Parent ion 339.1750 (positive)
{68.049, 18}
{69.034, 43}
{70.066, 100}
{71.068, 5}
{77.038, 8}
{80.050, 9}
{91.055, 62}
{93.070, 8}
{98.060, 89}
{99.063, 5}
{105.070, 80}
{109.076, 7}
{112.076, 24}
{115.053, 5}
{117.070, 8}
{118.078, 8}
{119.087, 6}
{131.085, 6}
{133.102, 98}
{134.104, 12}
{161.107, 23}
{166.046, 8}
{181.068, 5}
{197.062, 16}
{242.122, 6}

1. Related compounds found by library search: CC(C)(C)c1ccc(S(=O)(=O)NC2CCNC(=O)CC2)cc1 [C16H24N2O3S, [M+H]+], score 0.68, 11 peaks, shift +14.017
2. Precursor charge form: [M+H]+
3. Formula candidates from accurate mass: C17H26N2O3S (+3.9 ppm), C9H23ClN10O2 (-5.0 ppm), C15H28FO5P (+5.6 ppm), C19H27ClO3 (+8.4 ppm); 41 CHNOPSFCl formulas within 10 ppm
4. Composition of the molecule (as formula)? C17H26N2O3S
5. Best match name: N-[2-(4-tert-butylbenzenesulfonyl)ethyl]pyrrolidine-3-carboxamide
6. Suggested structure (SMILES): CC(C)(C)c1ccc(S(=O)(=O)CCNC(=O)C2CCNC2)cc1
7. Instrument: Bruker timsTOF Pro 2
8. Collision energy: 60 eV
9. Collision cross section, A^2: 189.1
